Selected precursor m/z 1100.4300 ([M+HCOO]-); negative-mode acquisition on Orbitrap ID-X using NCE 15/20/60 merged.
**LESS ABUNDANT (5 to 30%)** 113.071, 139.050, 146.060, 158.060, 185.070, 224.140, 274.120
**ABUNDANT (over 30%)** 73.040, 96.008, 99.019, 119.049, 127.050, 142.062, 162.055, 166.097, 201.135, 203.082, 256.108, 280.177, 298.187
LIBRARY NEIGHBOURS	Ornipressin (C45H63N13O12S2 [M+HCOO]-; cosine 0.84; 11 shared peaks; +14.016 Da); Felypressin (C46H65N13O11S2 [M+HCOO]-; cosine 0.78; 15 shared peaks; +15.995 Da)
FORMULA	C46H65N13O12S2
CLASS	Organic acids and derivatives > Carboxylic acids and derivatives > Amino acids, peptides, and analogues
NAME	Lypressin
SMILES	NCCCCC(NC(=O)C1CCCN1C(=O)C1CSSCC(N)C(=O)NC(Cc2ccc(O)cc2)C(=O)NC(Cc2ccccc2)C(=O)NC(CCC(N)=O)C(=O)NC(CC(N)=O)C(=O)N1)C(=O)NCC(N)=O
